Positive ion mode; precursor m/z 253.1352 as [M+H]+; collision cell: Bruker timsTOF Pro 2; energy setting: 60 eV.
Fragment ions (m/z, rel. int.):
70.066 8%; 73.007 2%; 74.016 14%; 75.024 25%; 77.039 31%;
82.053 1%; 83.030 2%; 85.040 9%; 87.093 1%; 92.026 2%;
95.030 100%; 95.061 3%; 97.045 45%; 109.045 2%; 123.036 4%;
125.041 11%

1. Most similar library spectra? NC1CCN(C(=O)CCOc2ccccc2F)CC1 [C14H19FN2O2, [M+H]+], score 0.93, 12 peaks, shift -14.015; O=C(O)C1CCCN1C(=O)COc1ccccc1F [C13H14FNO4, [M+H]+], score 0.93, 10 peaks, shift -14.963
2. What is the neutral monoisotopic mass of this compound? 252.1274
3. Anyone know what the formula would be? C13H17FN2O2
4. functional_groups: amide, primary amine, benzene ring, pyrrolidine, aryl fluoride
5. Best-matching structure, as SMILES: NC1CCN(C(=O)CCOc2ccccc2F)C1
